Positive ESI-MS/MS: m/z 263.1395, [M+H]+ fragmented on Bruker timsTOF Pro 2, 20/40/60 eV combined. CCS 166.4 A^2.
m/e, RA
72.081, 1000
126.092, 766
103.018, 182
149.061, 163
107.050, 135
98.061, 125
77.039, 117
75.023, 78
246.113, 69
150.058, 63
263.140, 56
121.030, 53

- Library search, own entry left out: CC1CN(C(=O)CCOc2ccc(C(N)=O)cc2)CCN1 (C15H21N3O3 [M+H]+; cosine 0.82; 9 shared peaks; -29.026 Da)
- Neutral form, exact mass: 262.1317
- Which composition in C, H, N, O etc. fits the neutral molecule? C14H18N2O3
- What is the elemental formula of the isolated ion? C14H19N2O3+
- Give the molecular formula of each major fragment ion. 149.061 C9H9O2+, 126.092 C7H12NO+, 107.050 C7H7O+, 103.018 C7H3O+, 98.061 C5H8NO+, 77.039 C6H5+, 75.023 C6H3+, 72.081 C4H10N+
- What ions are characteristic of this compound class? 77.039 = phenyl
- Tentative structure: CN(C(=O)CCOc1ccc(C(N)=O)cc1)C1CC1
